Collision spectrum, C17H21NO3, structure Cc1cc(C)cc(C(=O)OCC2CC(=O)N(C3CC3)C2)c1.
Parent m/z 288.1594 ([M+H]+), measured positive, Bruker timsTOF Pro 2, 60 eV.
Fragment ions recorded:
|M/Z|Int. (%)|Ion|
|---:|---:|---:|
|133.065|8|C9H9O+|
|105.070|100|C8H9+|
|103.054|48|C8H7+|
|79.054|64|C6H7+|
|77.039|75|C6H5+|
